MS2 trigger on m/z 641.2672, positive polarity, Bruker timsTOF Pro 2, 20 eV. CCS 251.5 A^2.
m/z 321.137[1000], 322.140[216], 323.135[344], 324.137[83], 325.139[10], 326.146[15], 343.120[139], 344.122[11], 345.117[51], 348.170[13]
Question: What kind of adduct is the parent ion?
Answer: [2M+H]+
Question: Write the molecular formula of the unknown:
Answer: C17H21ClN2O2
Question: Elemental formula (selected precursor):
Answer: C34H43Cl2N4O4+
